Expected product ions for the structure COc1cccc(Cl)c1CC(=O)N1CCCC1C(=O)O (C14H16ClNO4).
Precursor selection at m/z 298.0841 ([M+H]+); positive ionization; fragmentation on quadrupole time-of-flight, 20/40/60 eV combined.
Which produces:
Major, >30% at m/z 70.066 [C4H8N+]; 116.071 [C5H10NO2+]; 125.016 [C7H6Cl+]; 155.026 [C8H8ClO+].
Moderate, 5-30% at m/z 89.039 [C7H5+]; 91.055 [C7H7+]; 99.000 [C5H4Cl+]; 127.031 [C7H8Cl+]; 298.084 [C14H17ClNO4+].
Minor, <5% at m/z 252.079 [C13H15ClNO2+].
CCS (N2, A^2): 161.6
